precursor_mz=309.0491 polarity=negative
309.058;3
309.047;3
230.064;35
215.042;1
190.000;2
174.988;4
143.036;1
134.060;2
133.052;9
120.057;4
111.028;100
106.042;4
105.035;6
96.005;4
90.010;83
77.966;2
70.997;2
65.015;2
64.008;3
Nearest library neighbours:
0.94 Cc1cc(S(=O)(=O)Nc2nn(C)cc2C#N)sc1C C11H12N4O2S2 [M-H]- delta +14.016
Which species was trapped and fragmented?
[M-H]-
Neutral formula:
C12H14N4O2S2
Precursor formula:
C12H13N4O2S2-
Annotation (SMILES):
Cc1cc(S(=O)(=O)Nc2nn(C)c(C)c2C#N)sc1C
MS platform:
Bruker timsTOF Pro 2
CE:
40 eV
CCS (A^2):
175.2
